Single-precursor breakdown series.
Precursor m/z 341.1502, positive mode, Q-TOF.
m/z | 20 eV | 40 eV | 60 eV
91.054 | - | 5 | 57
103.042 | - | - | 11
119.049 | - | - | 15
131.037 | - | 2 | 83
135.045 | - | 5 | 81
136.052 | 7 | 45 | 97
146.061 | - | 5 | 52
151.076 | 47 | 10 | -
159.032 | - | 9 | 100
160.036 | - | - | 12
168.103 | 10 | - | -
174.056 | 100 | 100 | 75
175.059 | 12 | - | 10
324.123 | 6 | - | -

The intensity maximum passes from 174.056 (C10H8NO2+) at low energy to 159.032 (C9H5NO2+) at high energy.
Q: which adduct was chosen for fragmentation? [M+H]+. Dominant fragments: 174.056 C10H8NO2+, 159.032 C9H5NO2+, 151.076 C9H11O2+, 146.061 C9H8NO+, 136.052 C8H8O2+, 135.045 C8H7O2+, 131.037 C8H5NO+, 119.049 C8H7O+. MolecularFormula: C19H20N2O4. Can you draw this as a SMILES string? COc1ccc2[nH]cc(C(=O)NCc3cccc(OC)c3OC)c2c1. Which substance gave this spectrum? N-[(2,3-dimethoxyphenyl)methyl]-5-methoxy-1H-indole-3-carboxamide.
